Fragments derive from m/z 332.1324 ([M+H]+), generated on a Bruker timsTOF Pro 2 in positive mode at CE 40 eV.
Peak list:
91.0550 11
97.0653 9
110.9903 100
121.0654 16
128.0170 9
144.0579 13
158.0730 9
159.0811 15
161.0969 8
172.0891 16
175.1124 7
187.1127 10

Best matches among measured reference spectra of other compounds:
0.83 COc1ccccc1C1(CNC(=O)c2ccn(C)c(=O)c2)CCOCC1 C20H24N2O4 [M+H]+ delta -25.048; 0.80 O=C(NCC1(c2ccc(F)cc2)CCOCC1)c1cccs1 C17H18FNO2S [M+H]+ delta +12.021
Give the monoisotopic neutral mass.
331.1242
Formulas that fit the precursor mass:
C10H23ClFN5O2S (+1.9 ppm), C18H21NO3S (+2.7 ppm), C12H24Cl2FN3O2 (+6.5 ppm), C14H25Cl2F2NO (-9.1 ppm); 53 CHNOPSFCl formulas within 10 ppm
Which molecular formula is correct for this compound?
C18H21NO3S
Elucidated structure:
COc1ccccc1C1(CNC(=O)c2cccs2)CCOCC1
